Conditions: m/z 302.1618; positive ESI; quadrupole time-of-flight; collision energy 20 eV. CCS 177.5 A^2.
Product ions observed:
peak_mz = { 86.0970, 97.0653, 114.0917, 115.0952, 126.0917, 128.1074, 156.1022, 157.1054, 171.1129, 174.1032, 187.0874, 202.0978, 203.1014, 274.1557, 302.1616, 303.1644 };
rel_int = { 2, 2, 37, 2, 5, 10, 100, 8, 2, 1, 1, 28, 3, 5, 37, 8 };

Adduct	[M+H]+
Formula	C15H19N5O2
Smiles	CC1(C)COCCN1C(=O)Cn1nnc(-c2ccccc2)n1
Name	1-(3,3-dimethylmorpholin-4-yl)-2-(5-phenyl-2H-1,2,3,4-tetrazol-2-yl)ethan-1-one
